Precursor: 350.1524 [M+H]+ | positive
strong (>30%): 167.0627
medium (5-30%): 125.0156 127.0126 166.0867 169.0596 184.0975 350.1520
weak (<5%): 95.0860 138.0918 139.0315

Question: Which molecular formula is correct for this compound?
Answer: C19H24ClNO3
Question: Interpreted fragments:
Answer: 184.0975 C9H14NO3+, 167.0627 C10H12Cl+, 166.0867 C9H12NO2+, 125.0156 C7H6Cl+
Question: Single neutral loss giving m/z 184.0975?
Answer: C10H11Cl
Question: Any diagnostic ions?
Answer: 125.0156 = chlorobenzyl
Question: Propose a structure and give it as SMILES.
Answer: CC(C)C(NC(=O)C1CC2(CC(C(=O)O)C2)C1)c1ccc(Cl)cc1
Question: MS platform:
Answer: Bruker timsTOF Pro 2
Question: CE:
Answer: 20 eV
Question: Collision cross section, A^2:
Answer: 189.7
